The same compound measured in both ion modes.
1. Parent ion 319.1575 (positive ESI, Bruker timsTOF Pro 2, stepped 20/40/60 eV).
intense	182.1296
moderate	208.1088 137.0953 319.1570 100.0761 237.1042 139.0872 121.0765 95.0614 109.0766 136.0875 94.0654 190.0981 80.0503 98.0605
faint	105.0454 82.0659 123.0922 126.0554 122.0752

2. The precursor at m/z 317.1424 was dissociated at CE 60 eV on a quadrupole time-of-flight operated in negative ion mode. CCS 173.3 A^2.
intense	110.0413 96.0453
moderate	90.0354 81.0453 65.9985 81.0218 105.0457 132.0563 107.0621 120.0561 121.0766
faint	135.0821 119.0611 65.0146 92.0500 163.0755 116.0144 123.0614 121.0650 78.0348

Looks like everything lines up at 318.1502 from 319.1575 as [M+H]+, 318.1497 from 317.1424 as [M-H]- neutral.
formula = C16H19FN4O2
fragments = from the [M+H]+ precursor, 237.1042 C12H14FN2O2+; 208.1088 C10H14N3O2+; 136.0875 C7H10N3+; 121.0765 C7H9N2+; 100.0761 C5H10NO+
name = N-(2-fluorophenyl)-2-methyl-2-(1-methyl-1H-pyrazol-4-yl)morpholine-4-carboxamide
smiles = C(=O)(Nc1ccccc1F)N1CCOC(C)(c2cnn(C)c2)C1
